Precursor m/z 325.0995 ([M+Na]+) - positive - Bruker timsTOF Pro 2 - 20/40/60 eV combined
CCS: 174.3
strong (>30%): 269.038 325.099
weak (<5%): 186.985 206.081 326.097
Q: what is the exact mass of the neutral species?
302.1100
Formulas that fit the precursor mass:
C13H19FN2O3S (+0.8 ppm), C12H21ClF2O4 (+2.1 ppm), C13H14N6O3 (-8.1 ppm), C18H19ClO2 (+9.7 ppm); 50 CHNOPSFCl formulas within 10 ppm
Best-fit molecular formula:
C13H19FN2O3S
Peak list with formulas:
269.038 C9H11FN2NaO3S+
What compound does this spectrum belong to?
N-[3-(tert-butylsulfamoyl)-4-fluorophenyl]propanamide
Proposed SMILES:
CCC(=O)Nc1ccc(F)c(S(=O)(=O)NC(C)(C)C)c1
